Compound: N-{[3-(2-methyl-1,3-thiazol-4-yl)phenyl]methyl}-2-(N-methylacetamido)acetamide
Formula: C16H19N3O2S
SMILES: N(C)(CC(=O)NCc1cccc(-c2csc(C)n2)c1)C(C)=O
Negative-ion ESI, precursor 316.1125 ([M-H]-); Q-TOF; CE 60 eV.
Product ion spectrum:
133.0103 = 0.02
146.0191 = 0.91
160.0231 = 0.14
162.0380 = 1.00
233.0754 = 0.23
CCS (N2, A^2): 180.5
